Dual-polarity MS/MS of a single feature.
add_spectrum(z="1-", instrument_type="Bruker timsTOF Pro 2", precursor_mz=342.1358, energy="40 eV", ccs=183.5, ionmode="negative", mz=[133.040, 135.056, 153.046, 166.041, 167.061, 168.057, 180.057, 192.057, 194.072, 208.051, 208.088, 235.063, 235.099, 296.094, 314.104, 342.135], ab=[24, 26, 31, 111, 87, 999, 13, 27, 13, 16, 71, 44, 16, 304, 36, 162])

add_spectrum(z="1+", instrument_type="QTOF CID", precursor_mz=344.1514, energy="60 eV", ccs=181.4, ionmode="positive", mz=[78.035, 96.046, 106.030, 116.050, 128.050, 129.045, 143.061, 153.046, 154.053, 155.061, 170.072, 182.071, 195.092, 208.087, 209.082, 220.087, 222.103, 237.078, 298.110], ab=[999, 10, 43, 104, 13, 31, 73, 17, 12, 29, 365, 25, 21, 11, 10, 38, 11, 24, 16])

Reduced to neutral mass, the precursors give 343.1431 from 342.1358 as [M-H]-, 343.1441 from 344.1514 as [M+H]+.
What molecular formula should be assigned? C20H17N5O
Exercise: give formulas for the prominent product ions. from the [M+H]+ precursor, 220.087 C14H10N3+; 170.072 C10H8N3+; 143.061 C9H7N2+; 106.030 C6H4NO+; 78.035 C5H4N+
Structure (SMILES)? c1ccc(C(=O)N2CCC(Nc3c(C#N)cnc4ccccc34)C2)nc1
